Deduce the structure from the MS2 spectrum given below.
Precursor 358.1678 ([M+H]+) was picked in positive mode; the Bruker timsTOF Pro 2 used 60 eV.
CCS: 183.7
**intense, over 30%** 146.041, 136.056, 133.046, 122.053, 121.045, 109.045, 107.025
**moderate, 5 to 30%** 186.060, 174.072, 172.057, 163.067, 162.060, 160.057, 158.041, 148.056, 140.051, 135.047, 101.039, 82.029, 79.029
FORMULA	C18H20FN5O2
GROUPS	tertiary amine, aniline nitrogen, benzene ring, morpholine, pyrimidine, aryl fluoride
SMILES	c1cc(C(CNc2ncnc3onc(C)c23)N2CCOCC2)ccc1F
